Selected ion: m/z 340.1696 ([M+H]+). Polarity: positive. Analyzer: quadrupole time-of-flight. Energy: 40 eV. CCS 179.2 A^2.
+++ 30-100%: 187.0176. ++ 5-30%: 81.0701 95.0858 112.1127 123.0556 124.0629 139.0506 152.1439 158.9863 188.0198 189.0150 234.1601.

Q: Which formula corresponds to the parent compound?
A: C16H25N3O3S
Q: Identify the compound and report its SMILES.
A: C=CCC1N(S(=O)(=O)c2cnn3c2OCCC3)CCCC1(C)C
